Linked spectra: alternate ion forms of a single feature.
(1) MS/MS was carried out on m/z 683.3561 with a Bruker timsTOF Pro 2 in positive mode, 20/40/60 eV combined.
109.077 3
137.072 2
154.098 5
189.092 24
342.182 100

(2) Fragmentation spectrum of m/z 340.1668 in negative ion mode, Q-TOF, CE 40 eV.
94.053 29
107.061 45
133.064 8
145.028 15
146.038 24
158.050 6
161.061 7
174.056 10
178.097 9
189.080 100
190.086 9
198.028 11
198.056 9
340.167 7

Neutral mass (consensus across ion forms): 341.1744 from 683.3561 as [2M+H]+; 341.1741 from 340.1668 as [M-H]-
Formula: C19H23N3O3
Fragments: from the [M-H]- precursor, 198.056 C12H8NO2-, 189.080 C11H11NO2-, 178.097 C9H12N3O-, 145.028 C9H5O2-, 107.061 C6H7N2-
Smiles: COc1ccc2oc(C(C)NC(=O)Cc3c(C)n[nH]c3C)c(C)c2c1
Name: 2-(3,5-dimethyl-1H-pyrazol-4-yl)-N-[1-(5-methoxy-3-methyl-1-benzofuran-2-yl)ethyl]acetamide
